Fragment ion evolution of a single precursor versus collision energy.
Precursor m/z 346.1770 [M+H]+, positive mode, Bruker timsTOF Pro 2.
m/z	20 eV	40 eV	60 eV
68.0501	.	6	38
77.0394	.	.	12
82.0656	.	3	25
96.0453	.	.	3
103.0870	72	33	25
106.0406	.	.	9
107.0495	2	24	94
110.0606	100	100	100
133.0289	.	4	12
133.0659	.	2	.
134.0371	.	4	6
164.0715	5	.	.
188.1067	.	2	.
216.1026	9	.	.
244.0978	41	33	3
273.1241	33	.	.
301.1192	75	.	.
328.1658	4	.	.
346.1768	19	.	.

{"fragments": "301.1192 C16H17N2O4+, 273.1241 C15H17N2O3+, 244.0978 C14H14NO3+, 133.0289 C8H5O2+, 110.0606 C6H8NO+, 107.0495 C7H7O+, 103.0870 C4H11N2O+, 82.0656 C5H8N+", "formula": "C18H23N3O4", "smiles": "CCNC(=O)CNC(=O)Cc1ccc(OCc2c(C)noc2C)cc1", "name": "2-(2-{4-[(3,5-dimethyl-1,2-oxazol-4-yl)methoxy]phenyl}acetamido)-N-ethylacetamide"}
